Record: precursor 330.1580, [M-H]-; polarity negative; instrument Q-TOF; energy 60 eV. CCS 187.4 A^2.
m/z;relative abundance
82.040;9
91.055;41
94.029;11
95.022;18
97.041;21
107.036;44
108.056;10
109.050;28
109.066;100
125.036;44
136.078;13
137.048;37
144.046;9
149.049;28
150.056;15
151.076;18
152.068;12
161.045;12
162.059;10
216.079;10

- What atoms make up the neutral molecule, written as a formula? C16H21N5O3
- Can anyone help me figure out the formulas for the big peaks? 149.049 C6H5N4O-; 137.048 C5H5N4O-; 91.055 C7H7-
- Chemical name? N,3-dimethyl-7-(2-propylfuran-3-carbonyl)-5H,6H,7H,8H-[1,2,4]triazolo[4,3-a]pyrazine-6-carboxamide
- Write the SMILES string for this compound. C(C)Cc1occc1C(=O)N1Cc2nnc(C)n2CC1C(=O)NC
